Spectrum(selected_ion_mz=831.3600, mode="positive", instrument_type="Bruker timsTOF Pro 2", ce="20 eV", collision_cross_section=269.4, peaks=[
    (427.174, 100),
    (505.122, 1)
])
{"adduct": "[2M+Na]+", "neutral_mass": "404.1848", "formula": "C23H24N4O3", "fragments": "427.174 C23H24N4NaO3+"}
